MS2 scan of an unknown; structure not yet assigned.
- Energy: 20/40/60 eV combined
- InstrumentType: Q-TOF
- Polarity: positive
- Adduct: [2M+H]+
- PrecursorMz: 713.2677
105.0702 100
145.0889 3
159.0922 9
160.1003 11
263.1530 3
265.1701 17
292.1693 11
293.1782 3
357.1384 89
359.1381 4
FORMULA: C18H20N4O2S
SMILES: Cc1ccc(CS(=O)(=O)Cc2nnnn2-c2c(C)cccc2C)cc1
